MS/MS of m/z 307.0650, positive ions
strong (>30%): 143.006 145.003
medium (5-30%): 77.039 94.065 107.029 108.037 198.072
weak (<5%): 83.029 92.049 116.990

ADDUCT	[M+H]+
CANDIDATE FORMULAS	C7H14Cl2F2N6O (+1.0 ppm), C11H13F2N2O4P (-1.2 ppm), C15H12ClFN2O2 (+1.9 ppm), C14H17Cl2FO2 (-4.1 ppm), C21H7FN2 (-5.2 ppm); 71 CHNOPSFCl formulas within 10 ppm
FORMULA	C15H12ClFN2O2
FRAGMENTS	143.006 C7H5ClF+; 108.037 C7H5F+; 107.029 C7H4F+; 94.065 C6H8N+; 77.039 C6H5+
SMILES	NC(=O)c1cccc(NC(=O)Cc2c(F)cccc2Cl)c1
INSTRUMENT	Bruker timsTOF Pro 2
COLLISION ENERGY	60 eV
CCS	173.4
